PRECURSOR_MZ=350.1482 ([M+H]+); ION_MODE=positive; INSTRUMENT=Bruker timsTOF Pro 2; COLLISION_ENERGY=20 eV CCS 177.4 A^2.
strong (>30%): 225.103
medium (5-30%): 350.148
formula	C18H18F3N3O
precursor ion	C18H19F3N3O+
smiles	Cc1ccccc1-n1nc(C(=O)N2CCC2C(F)(F)F)c2c1CCC2
